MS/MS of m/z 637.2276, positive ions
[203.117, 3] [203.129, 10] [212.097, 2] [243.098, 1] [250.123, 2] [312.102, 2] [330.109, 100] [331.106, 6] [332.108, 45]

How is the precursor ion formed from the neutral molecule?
[2M+Na]+
So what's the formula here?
C14H18ClN5O
Write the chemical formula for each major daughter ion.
330.109 C14H18ClN5NaO+; 203.129 C11H15N4+
Functional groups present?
amide; tertiary amine; piperazine; imidazole; aryl chloride
Which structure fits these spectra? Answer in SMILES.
CCN1CCN(C(=O)c2cc(Cl)c[nH]2)CC1c1ncc[nH]1
Proper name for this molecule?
4-(4-chloro-1H-pyrrole-2-carbonyl)-1-ethyl-2-(1H-imidazol-2-yl)piperazine
MS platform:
Bruker timsTOF Pro 2
Collision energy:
20/40/60 eV combined
Collision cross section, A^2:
248.9
